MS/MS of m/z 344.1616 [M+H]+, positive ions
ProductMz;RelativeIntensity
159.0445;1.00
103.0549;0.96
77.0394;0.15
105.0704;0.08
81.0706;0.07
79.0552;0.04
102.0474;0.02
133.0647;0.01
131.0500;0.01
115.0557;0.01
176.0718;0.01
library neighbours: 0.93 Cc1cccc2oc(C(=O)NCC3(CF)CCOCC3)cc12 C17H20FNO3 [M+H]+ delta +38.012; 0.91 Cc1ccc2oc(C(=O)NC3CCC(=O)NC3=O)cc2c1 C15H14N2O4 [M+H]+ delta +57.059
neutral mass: 343.1532
candidate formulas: C11H21N9O2S (+1.3 ppm), C18H21N3O4 (+3.3 ppm), C13H21F4N3O3 (+7.0 ppm); 50 CHNOPSFCl formulas within 10 ppm
formula: C18H21N3O4
precursor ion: C18H22N3O4+
groups: amide, imide, urea, benzene ring, furan
smiles: Cc1cccc2cc(C(=O)NC3CCC(C(=O)NC(N)=O)CC3)oc12
instrument: Bruker timsTOF Pro 2
collision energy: 60 eV
ccs: 185.2
